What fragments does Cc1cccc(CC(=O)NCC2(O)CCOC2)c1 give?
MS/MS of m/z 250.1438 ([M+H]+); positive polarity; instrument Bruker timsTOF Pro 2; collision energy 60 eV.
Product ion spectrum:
<peaks>
Masse 77.040, Int. 57
Masse 79.055, Int. 37
Masse 82.066, Int. 3
Masse 83.050, Int. 10
Masse 103.055, Int. 31
Masse 105.071, Int. 100
</peaks>
